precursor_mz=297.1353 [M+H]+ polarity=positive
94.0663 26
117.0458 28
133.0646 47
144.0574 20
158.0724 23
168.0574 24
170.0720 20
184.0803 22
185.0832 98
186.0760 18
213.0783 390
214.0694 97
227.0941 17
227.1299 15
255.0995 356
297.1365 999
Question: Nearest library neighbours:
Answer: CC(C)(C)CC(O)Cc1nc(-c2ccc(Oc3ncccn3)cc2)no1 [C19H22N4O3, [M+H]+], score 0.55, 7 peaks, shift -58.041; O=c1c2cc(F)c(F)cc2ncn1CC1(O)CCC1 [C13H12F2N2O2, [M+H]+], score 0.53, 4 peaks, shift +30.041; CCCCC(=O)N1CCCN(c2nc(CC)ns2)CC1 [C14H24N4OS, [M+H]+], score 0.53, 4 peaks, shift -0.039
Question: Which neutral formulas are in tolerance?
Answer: C10H22Cl2N6 (-0.9 ppm), C16H16N4O2 (+2.4 ppm), C8H17F5N4O2 (+2.9 ppm), C15H21ClN2O2 (-3.8 ppm), C9H21FN6S2 (+9.1 ppm); 29 CHNOPSFCl formulas within 10 ppm
Question: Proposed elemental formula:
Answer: C16H16N4O2
Question: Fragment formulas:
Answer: 213.0783 C11H9N4O+; 185.0832 C10H9N4+
Question: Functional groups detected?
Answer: amide, nitrile, benzene ring
Question: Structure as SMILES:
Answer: c1(-c2ccc(NC(C)=O)cc2)noc(C2(C#N)CCCC2)n1
Question: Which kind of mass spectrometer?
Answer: Bruker timsTOF Pro 2
Question: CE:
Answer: 20/40/60 eV combined
Question: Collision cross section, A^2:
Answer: 172.8
